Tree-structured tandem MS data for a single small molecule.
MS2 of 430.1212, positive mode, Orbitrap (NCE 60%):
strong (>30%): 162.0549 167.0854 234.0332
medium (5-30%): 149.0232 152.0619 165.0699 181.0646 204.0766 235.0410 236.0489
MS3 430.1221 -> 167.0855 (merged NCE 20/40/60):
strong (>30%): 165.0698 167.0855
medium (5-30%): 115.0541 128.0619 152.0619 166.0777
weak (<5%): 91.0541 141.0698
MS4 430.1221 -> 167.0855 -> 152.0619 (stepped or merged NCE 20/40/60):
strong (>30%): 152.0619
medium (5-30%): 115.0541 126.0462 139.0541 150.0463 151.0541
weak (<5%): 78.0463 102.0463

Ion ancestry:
C24H20N3O3S+ -(C11H9N3O3S)-> C13H11+ -(CH3)-> C12H8+
adduct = [M+H]+
formula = C24H19N3O3S
smiles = Cn1c(SCC(=O)c2ccc(-c3ccccc3)cc2)nnc1-c1ccc2c(c1)OCO2
